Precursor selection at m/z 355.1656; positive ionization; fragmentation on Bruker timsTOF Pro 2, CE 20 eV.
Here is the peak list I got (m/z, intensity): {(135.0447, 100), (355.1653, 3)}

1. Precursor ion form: [M+H]+
2. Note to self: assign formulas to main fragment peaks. 135.0447 C8H7O2+
3. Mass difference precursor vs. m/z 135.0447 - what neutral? C12H16N2O2
4. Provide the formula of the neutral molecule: C20H22N2O4
5. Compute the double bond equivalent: 11
6. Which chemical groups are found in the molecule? alcohol; tertiary amine; nitrile; benzene ring
7. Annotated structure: Cc1ccc(C#N)cc1OCC(O)CN(C)Cc1ccc2c(c1)OCO2
